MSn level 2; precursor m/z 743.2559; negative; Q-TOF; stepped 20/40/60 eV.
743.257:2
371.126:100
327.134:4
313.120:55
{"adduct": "[2M-H]-", "formula": "C19H20N2O6", "fragments": "371.126 C19H19N2O6-, 327.134 C18H19N2O4-, 313.120 C17H17N2O4-", "rdbe": "11", "smiles": "O=C(O)COc1cccc(C(=O)NC2CCN(C(=O)c3ccoc3)CC2)c1"}
